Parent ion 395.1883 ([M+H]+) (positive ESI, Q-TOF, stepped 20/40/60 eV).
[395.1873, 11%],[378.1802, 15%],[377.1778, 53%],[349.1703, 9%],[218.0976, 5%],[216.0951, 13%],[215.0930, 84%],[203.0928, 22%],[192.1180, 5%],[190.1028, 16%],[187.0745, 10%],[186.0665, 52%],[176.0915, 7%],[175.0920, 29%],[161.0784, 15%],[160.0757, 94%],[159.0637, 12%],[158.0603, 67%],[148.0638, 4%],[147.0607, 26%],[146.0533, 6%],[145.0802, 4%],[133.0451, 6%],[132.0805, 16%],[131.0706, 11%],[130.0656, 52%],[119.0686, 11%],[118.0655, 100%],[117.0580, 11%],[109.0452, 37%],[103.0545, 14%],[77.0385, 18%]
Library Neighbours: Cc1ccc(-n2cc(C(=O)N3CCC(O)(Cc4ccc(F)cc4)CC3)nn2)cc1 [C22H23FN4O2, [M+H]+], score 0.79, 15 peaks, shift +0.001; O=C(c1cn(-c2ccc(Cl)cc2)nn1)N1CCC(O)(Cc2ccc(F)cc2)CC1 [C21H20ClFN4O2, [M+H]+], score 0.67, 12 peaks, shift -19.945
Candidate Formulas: C15H29F3O8 (-1.1 ppm), C22H23FN4O2 (+1.3 ppm), C14H30N6O3S2 (-2.7 ppm); 99 CHNOPSFCl formulas within 10 ppm
Formula: C22H23FN4O2
Diagnostic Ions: 109.0452 = fluorobenzyl, 77.0385 = phenyl
Smiles: Cc1c(C(=O)N2CCC(O)(Cc3cccc(F)c3)CC2)nnn1-c1ccccc1
